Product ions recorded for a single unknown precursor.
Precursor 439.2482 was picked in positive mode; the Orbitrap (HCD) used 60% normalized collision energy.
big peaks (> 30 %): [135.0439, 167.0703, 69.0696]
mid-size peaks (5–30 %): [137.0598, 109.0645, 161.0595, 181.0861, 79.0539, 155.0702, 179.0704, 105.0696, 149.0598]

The [M+H]+ assignment implies a neutral mass of 439.2482 - 1.0073 = 438.2409 Da.
47 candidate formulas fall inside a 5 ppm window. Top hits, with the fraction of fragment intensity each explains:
C27H34O5 +0.7 ppm, 100%
C20H34N6O3S -0.9 ppm, 100%
C25H36F2O2S +1.2 ppm, 100%
C24H35FO6 -1.9 ppm, 100%
C22H35ClN4O3 +2.6 ppm, 100%
Fragment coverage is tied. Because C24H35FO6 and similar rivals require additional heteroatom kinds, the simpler C27H34O5 is chosen (+0.7 ppm; RDBE 11).
Assigned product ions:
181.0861 C10H13O3+, loss of C17H22O2
167.0703 C9H11O3+, loss of C18H24O2
161.0595 C10H9O2+, loss of C17H26O3
137.0598 C8H9O2+, loss of C19H26O3
135.0439 C8H7O2+, loss of C19H28O3
109.0645 C7H9O+, loss of C20H26O4
69.0696 C5H9+, loss of C22H26O5; prenyl cation
Is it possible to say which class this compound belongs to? Isoflavonoids / O-methylated isoflavonoids
Genus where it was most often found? Glycyrrhiza
Which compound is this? Licorisoflavan A, C27H34O5, SMILES c1c(OC)c(CC=C(C)C)c(OC)c2c1OCC(c1ccc(O)c(CC=C(C)C)c1O)C2.
